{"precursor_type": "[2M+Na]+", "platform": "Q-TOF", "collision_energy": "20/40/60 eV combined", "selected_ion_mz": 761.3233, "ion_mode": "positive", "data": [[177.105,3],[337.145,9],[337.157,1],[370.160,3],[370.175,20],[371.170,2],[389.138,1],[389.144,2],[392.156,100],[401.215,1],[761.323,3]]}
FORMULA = C18H22F3N3O2
PRECURSOR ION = C36H44F6N6NaO4+
SMILES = CC1C(=O)Nc2cc(C(=O)NC(C3CCCC3)C(F)(F)F)ccc2N1C
